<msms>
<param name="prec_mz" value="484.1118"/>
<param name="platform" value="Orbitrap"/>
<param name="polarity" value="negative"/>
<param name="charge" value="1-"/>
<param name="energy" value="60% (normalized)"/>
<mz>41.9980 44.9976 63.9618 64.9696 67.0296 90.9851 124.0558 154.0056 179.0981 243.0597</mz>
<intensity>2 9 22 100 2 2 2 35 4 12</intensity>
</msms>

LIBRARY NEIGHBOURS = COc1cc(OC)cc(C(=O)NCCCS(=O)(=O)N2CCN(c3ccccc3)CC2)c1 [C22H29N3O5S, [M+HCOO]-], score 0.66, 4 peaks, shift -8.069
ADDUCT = [M+HCOO]-
CANDIDATE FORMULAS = C20H23ClFN3O3S (+0.7 ppm), C15H18ClF4N7O2 (-2.4 ppm), C18H19F6N3OS (-3.9 ppm), C15H17F4N5O6 (+4.8 ppm), C18H20ClF2N7S (-4.9 ppm); 128 CHNOPSFCl formulas within 5 ppm
FORMULA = C20H23ClFN3O3S
FRAGMENTS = 179.0981 C10H12FN2-, 64.9696 HO2S-, 63.9618 O2S-
RDBE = 10
SMILES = O=C(NCCCS(=O)(=O)N1CCN(c2ccc(F)cc2)CC1)c1ccc(Cl)cc1
